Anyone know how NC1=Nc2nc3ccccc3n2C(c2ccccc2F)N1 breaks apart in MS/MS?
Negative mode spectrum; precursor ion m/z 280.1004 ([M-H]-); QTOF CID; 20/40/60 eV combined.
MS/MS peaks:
117.045 3 C7H5N2-
132.057 100
142.039 2 C8H4N3-
156.043 3 C8H4N4-
157.052 61 C8H5N4-
184.061 3 C9H6N5-
218.072 12 C14H8N3-
233.083 8
260.094 31 C15H10N5-
280.100 8 C15H11FN5-
Ion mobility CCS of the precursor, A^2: 161.8
